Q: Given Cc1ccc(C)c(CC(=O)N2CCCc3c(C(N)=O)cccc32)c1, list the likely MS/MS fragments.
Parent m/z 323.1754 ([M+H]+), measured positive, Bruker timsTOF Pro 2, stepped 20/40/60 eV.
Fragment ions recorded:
mz: 91.0548 106.0657 117.0707 119.0863 134.0971 160.0769 177.1033 323.1753
rel_int: 9 34 3 51 26 4 26 100
